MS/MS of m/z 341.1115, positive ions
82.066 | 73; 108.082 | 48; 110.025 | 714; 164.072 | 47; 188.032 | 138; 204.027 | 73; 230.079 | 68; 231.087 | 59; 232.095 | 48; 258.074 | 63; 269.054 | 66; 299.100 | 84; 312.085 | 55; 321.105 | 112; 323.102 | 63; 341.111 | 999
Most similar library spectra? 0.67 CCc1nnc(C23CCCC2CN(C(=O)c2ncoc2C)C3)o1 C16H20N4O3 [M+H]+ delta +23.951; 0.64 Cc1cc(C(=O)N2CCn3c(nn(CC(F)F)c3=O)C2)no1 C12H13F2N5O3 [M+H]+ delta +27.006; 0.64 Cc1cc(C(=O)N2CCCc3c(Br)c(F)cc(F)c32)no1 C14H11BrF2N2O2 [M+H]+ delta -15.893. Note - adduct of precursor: [M+H]+. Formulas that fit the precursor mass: C16H15F3N2O3 (+2.2 ppm), C9H12F4N8O2 (+6.7 ppm), C9H21ClN8S2 (+6.8 ppm), C11H13F5N6O (-8.5 ppm); 89 CHNOPSFCl formulas within 10 ppm. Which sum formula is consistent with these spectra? C16H15F3N2O3. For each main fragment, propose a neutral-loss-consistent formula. 321.105 C16H15F2N2O3+, 299.100 C14H14F3N2O2+, 204.027 C8H5F3NO2+, 188.032 C8H5F3NO+, 82.066 C5H8N+. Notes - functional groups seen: amide; benzene ring; trifluoromethyl. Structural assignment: Cc1cc(C(=O)N2CC(C)(C)Oc3ccc(C(F)(F)F)cc32)no1. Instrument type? Bruker timsTOF Pro 2. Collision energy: 20/40/60 eV combined. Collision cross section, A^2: 169.1.
